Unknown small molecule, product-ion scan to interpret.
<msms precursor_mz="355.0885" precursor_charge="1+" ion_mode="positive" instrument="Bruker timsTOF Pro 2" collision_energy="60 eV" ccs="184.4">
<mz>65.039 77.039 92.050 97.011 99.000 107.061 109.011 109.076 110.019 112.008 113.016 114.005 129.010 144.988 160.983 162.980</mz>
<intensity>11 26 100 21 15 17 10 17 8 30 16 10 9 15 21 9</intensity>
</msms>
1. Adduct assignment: [M+H]+
2. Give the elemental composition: C16H19ClN2O3S
3. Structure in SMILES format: CCCOc1cc(C)c(Cl)cc1S(=O)(=O)NCc1ccccn1
